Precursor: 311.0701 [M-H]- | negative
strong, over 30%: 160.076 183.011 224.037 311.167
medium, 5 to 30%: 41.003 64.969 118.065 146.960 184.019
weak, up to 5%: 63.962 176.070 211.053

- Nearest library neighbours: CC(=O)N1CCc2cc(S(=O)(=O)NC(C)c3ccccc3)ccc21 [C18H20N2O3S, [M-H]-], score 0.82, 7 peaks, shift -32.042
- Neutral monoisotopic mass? 312.0780
- Formulas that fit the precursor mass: C15H13N4O2P (-0.8 ppm), C13H16N2O5S (-2.0 ppm), C10H18Cl2F4N2 (-3.0 ppm), C12H19F2O3PS (+4.2 ppm); 34 CHNOPSFCl formulas within 5 ppm
- What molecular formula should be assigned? C13H16N2O5S
- Assign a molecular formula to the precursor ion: C13H15N2O5S-
- Annotate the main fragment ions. 224.037 C10H10NO3S-; 160.076 C10H10NO-; 118.065 C8H8N-; 64.969 HO2S-; 41.003 C2HO-
- Please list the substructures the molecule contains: carboxylic acid; amide; sulfonamide; benzene ring
- Any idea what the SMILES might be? CC(=O)N1CCc2ccc(S(=O)(=O)N(C)CC(=O)O)cc21
- Which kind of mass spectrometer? Orbitrap ID-X
- Energy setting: 45% (normalized)
